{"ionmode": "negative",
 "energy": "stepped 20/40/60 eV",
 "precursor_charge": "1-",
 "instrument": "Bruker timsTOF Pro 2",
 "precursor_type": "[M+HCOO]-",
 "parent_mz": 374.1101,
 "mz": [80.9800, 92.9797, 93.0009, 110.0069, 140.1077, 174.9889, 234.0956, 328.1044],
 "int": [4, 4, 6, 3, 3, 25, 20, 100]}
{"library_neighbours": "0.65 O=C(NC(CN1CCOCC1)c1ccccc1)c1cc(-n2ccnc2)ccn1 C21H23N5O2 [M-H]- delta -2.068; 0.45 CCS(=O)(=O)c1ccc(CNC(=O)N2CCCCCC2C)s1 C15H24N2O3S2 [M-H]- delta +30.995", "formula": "C15H23NO3S2", "precursor_ion": "C16H24NO5S2-", "fragments": "328.1044 C15H22NO3S2-, 234.0956 C13H16NOS-, 174.9889 C6H7O2S2-, 93.0009 C2H5O2S-, 92.9797 C5HS-, 80.9800 C4HS-", "groups": "amide, sulfone, thiophene", "smiles": "C(C(=O)NCc1ccc(S(=O)(=O)CC)s1)C1CCCCC1", "name": "2-cyclohexyl-N-{[5-(ethanesulfonyl)thiophen-2-yl]methyl}acetamide"}
